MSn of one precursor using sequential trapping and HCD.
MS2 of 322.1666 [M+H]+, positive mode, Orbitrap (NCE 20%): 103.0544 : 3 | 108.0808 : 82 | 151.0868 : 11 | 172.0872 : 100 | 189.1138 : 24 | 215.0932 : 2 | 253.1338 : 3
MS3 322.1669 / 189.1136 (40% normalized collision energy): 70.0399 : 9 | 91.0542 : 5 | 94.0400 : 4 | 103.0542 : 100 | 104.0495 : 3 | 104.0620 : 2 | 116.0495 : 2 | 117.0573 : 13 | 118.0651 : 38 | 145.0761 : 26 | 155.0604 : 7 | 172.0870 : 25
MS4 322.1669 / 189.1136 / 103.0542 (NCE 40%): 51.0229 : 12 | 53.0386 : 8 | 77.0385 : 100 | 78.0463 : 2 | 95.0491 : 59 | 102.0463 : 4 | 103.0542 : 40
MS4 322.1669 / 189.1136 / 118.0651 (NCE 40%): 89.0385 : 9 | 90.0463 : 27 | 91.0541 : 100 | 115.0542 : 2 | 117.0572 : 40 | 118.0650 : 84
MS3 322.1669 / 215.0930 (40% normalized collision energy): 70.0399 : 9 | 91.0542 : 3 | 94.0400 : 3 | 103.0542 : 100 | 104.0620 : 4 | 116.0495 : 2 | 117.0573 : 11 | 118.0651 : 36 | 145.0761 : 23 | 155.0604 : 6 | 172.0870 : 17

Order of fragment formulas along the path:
C18H20N5O+, minus C8H7NO gives C10H13N4+, minus C2H6N4 gives C8H7+
C18H20N5O+, minus C8H7NO gives C10H13N4+, minus C2H5N3 gives C8H8N+
C18H20N5O+, minus C7H9N gives C11H11N4O+
formula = C18H19N5O
smiles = Cc1cccc(NC(=O)NC(Cn2nccn2)c2ccccc2)c1
